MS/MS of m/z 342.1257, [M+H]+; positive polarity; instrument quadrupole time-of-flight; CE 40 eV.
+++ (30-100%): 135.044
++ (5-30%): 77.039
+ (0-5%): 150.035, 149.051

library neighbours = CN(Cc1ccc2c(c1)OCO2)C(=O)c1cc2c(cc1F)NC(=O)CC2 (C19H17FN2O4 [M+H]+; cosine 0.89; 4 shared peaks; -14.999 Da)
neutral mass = 341.1176
candidate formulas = C18H16FN3O3 (+2.5 ppm), C9H21FN7O2PS (-4.4 ppm), C12H21ClFN3O5 (+8.9 ppm); 64 CHNOPSFCl formulas within 10 ppm
formula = C18H16FN3O3
rdbe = 12
smiles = COc1ccccc1C(=O)NC(c1noc(C)n1)c1ccccc1F
